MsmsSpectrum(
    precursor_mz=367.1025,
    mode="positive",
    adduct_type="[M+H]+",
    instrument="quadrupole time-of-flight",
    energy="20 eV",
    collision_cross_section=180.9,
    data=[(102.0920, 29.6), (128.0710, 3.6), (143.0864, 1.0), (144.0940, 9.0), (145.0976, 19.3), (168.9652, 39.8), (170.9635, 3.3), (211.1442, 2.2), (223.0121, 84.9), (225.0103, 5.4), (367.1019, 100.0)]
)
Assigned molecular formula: C17H23BrN2O2
Propose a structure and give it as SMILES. CC1COCCN1C(=O)NC(c1ccc(Br)cc1)C1CCC1
Compound: N-[(4-bromophenyl)(cyclobutyl)methyl]-3-methylmorpholine-4-carboxamide
